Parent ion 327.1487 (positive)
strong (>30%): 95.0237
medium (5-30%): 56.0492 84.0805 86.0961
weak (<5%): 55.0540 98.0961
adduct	[M+H]+
neutral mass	326.1413
formula	C14H22N4O3S
rdbe	6
smiles	C1CCN(S(=O)(=O)C2CCN(C(=O)c3cn[nH]c3)CC2)CC1
instrument	Orbitrap ID-X
collision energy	60% (normalized)
